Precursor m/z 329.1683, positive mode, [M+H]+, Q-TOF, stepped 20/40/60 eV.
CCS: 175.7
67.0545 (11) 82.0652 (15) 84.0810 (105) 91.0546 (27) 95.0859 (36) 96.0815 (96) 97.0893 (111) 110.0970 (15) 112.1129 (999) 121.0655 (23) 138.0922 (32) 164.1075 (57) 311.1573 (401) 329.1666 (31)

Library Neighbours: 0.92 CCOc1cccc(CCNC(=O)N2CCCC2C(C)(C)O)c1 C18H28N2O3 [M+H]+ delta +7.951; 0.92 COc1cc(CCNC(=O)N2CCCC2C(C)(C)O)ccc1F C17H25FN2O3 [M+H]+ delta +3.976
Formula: C16H22F2N2O3
Precursor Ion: C16H23F2N2O3+
Groups: alcohol, urea, benzene ring, pyrrolidine, aryl fluoride
Smiles: Fc1cc(F)ccc1OCCNC(=O)N1CCCC1C(C)(C)O
Name: N-[2-(2,4-difluorophenoxy)ethyl]-2-(2-hydroxypropan-2-yl)pyrrolidine-1-carboxamide
